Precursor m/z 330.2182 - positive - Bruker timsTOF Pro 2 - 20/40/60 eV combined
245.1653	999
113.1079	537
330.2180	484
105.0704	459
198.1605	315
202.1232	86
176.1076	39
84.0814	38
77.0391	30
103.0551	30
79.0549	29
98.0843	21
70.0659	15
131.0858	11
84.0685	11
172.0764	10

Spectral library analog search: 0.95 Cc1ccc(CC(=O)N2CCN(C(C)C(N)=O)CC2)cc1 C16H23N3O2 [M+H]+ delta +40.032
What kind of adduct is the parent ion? [M+H]+
Possible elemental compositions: C19H27N3O2 (+1.8 ppm), C13H29F2N3O4 (-5.1 ppm), C16H31N3O2S (-8.4 ppm), C17H26F3N3 (+9.2 ppm); 20 CHNOPSFCl formulas within 10 ppm
Formula: C19H27N3O2
What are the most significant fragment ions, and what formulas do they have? 245.1653 C15H21N2O+; 202.1232 C13H16NO+; 198.1605 C10H20N3O+; 113.1079 C6H13N2+; 105.0704 C8H9+
The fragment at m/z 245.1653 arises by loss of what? C4H7NO
2D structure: CC(C(=O)NCC=C)N1CCN(C(=O)Cc2ccccc2C)CC1
